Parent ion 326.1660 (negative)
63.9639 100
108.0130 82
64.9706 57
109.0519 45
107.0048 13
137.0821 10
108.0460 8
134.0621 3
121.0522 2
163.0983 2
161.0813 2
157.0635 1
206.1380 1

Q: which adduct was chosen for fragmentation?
[M-H]-
Which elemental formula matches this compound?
C14H25N5O2S
Ion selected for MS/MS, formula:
C14H24N5O2S-
Proposed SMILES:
CCNS(=O)(=O)C1CCN(c2nnc(C3CCC3)n2CC)C1
Instrument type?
Bruker timsTOF Pro 2
Which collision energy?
60 eV
CCS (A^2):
182.0
